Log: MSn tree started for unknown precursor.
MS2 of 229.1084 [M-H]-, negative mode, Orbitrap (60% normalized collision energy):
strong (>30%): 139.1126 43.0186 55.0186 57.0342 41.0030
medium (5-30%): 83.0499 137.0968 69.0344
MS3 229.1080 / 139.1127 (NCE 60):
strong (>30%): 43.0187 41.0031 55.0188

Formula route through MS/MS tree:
C11H17O5-, minus C2H2O4 gives C9H15O-
1. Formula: C11H18O5
2. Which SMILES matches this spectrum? C=C(C(=O)O)C(CCCCCCO)C(=O)O
